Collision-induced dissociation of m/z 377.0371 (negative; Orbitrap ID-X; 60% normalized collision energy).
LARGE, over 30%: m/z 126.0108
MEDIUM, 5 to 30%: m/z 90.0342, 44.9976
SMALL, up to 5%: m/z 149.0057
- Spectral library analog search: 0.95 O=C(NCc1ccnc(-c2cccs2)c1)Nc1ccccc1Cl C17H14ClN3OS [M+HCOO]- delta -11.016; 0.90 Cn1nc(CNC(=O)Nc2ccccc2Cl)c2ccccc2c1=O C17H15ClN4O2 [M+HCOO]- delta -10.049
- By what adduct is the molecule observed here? [M+HCOO]-
- What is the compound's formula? C16H13ClN2O2S
- Structure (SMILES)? O=C(NCc1cc(-c2ccco2)cs1)Nc1ccccc1Cl
